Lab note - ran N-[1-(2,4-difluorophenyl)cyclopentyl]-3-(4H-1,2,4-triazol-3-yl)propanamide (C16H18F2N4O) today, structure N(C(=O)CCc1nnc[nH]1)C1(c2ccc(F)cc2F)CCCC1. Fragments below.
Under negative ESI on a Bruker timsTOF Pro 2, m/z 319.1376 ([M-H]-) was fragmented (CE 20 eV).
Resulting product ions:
ions = [(121.0523, 100, "C5H5N4-"), (177.0723, 7), (299.1320, 21, "C16H16FN4O-"), (319.1384, 40, "C16H17F2N4O-")]
